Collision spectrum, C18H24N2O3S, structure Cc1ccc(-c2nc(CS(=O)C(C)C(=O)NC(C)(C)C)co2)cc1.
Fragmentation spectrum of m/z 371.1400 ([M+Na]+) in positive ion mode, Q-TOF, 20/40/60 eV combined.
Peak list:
add_peak(98.988, 2)
add_peak(123.065, 2)
add_peak(136.073, 3)
add_peak(150.089, 17)
add_peak(151.097, 28)
add_peak(198.056, 7)
add_peak(199.064, 73)
add_peak(201.063, 4)
add_peak(243.033, 10)
add_peak(244.040, 44)
add_peak(246.038, 3)
add_peak(371.140, 100)
CCS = 191.5
